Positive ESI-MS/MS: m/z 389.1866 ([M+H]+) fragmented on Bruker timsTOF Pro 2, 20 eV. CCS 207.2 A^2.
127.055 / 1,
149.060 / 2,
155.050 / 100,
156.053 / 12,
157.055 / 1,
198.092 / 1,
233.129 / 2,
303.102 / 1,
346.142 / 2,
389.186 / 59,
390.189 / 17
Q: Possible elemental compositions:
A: C14H33N2O6PS (-1.0 ppm), C24H24N2O3 (+1.6 ppm), C16H29ClN6OS (-4.9 ppm), C29H24O (-8.7 ppm), C21H26ClFN4 (-9.5 ppm); 97 CHNOPSFCl formulas within 10 ppm
Q: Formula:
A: C24H24N2O3
Q: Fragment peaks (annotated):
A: 155.050 C11H7O+
Q: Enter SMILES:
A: COC(=O)c1ccc(CN2CCN(C(=O)c3ccc4ccccc4c3)CC2)cc1
